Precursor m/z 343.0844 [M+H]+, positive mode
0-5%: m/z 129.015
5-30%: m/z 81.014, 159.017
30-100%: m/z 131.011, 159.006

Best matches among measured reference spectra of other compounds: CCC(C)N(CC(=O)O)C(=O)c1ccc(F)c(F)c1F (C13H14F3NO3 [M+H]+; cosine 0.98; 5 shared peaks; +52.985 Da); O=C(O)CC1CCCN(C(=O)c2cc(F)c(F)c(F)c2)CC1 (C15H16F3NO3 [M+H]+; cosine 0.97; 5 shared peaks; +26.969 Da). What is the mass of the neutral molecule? 342.0762. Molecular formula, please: C14H13F3N4OS. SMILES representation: Cc1nsc(N2CCN(C(=O)c3cc(F)c(F)c(F)c3)CC2)n1. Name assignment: 1-(3-methyl-1,2,4-thiadiazol-5-yl)-4-(3,4,5-trifluorobenzoyl)piperazine. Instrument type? Bruker timsTOF Pro 2. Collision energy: 60 eV. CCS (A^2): 177.5.
